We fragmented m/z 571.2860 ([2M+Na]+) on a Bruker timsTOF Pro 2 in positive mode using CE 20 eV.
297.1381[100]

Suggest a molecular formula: C16H19FN2O
Proposed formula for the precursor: C32H38F2N4NaO2+
